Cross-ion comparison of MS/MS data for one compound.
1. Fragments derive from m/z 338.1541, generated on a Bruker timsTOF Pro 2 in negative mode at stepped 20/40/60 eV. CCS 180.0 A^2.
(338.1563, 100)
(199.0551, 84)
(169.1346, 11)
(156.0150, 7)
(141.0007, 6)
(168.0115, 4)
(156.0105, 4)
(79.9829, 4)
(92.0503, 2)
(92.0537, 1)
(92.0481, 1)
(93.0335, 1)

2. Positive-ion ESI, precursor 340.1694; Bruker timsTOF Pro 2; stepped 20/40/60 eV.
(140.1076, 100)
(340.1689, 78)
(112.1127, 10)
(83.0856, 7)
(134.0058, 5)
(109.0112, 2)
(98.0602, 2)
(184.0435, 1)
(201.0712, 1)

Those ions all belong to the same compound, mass 339.1614 from 338.1541 as [M-H]-, 339.1621 from 340.1694 as [M+H]+.
{"formula": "C16H25N3O3S", "fragments": "from the [M+H]+ precursor, 140.1076 C8H14NO+, 134.0058 C7H4NS+, 112.1127 C7H14N+, 83.0856 C6H11+", "smiles": "CC1CC(C(=O)N(C)Cc2ccccc2S(N)(=O)=O)CCN1C"}
